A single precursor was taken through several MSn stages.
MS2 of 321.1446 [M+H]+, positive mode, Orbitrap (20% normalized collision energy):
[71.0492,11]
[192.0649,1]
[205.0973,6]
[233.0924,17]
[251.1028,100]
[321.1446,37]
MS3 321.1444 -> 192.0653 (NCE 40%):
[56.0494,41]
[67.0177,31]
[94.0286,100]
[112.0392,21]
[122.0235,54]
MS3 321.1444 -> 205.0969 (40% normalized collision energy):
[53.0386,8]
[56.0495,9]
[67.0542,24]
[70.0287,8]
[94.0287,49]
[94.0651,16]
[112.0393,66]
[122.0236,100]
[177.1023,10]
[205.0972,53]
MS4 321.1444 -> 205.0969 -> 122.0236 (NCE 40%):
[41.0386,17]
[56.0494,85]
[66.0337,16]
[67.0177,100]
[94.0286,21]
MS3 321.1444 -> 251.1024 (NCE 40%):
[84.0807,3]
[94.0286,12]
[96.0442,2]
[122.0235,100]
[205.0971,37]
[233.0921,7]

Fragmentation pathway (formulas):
C16H21N2O5+ -(C6H11NO2)-> C10H10NO3+
C16H21N2O5+ -(C5H8O3)-> C11H13N2O2+ -(C5H9N)-> C6H4NO2+
C16H21N2O5+ -(C4H6O)-> C12H15N2O4+
FORMULA	C16H20N2O5
SMILES	C(=O)(c1ccnc(OC2CCOC2)c1)N1CCCC(C(=O)O)C1
